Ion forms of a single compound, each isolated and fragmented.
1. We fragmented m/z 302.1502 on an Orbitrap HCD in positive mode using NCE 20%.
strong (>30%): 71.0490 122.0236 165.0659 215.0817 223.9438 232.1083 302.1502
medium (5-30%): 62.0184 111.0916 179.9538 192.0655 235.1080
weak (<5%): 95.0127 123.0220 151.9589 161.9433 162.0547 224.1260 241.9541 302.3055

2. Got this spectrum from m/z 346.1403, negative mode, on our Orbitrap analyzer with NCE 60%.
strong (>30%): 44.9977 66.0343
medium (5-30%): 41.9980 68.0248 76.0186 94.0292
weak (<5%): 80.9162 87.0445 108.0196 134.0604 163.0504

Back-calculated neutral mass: 301.1429 from 302.1502 as [M+H]+, 301.1421 from 346.1403 as [M+HCOO]-.
Q: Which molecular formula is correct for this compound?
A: C16H19N3O3
Q: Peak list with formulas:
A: from the [M+HCOO]- precursor, 94.0292 C5H4NO-, 76.0186 C5H2N-, 66.0343 C4H4N-, 41.9980 CNO-
Q: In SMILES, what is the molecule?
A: O=C(NCCn1cccc1)c1ccc(OC2CCOC2)nc1
